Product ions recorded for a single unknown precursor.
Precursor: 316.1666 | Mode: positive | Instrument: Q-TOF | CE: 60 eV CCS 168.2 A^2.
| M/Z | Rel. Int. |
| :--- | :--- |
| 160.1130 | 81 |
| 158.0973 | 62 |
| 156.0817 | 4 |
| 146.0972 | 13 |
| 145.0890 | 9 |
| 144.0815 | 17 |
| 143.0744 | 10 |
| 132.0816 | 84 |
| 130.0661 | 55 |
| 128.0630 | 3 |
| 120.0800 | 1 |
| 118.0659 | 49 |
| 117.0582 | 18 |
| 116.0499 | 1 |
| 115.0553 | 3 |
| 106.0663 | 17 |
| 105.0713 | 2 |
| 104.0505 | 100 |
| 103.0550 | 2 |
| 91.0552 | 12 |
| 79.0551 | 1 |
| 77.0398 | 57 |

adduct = [M+H]+
neutral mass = 315.1583
precursor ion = C17H22N3O3+
fragments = 160.1130 C11H14N+; 158.0973 C11H12N+; 132.0816 C9H10N+; 130.0661 C9H8N+; 118.0659 C8H8N+; 117.0582 C8H7N+; 104.0505 C7H6N+; 77.0398 C6H5+
diagnostic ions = 77.0398 = phenyl
formula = C17H21N3O3
rdbe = 9
groups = carboxylic acid, tertiary amine, aniline nitrogen, benzene ring, piperidine
smiles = o1cc(C(=O)O)nc1CN(C)C1CCCN(c2ccccc2)C1
name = 2-{[methyl(1-phenylpiperidin-3-yl)amino]methyl}-1,3-oxazole-4-carboxylic acid
